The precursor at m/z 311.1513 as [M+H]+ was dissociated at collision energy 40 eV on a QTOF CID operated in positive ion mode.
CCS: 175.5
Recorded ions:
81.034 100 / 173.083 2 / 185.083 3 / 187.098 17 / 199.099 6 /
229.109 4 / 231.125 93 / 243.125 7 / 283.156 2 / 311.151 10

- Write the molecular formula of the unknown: C17H18N4O2
- SMILES: C1COCCN1c1nc(NCc2ccco2)c2ccccc2n1
